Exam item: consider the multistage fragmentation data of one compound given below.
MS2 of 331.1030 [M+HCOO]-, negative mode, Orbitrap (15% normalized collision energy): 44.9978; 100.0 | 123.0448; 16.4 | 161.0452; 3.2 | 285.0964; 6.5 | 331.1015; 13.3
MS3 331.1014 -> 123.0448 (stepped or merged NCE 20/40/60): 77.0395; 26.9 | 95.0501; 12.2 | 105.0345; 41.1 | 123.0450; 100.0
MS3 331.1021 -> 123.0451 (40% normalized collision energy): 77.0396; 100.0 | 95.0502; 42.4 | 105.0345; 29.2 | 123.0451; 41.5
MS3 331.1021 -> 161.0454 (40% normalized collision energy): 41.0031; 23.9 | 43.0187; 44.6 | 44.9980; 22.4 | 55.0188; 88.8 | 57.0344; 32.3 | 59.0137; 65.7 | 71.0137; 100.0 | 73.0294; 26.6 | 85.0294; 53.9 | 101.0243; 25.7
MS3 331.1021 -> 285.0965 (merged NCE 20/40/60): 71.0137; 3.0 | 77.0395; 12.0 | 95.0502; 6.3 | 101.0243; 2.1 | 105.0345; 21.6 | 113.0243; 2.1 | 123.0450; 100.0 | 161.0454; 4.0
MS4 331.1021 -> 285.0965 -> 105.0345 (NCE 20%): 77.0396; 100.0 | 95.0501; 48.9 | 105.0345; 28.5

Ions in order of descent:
C14H19O9- -(C7H12O7)-> C7H7O2-
C14H19O9- -(C7H12O7)-> C7H7O2-
C14H19O9- -(C8H10O4)-> C6H9O5-
C14H19O9- -(CH2O2)-> C13H17O7- -(C6H12O6)-> C7H5O-
What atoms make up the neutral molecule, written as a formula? C13H18O7
Structure, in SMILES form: OCc1ccc(OC2OC(CO)C(O)C(O)C2O)cc1
Name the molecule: Gastrodin
source_family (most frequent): Orchidaceae
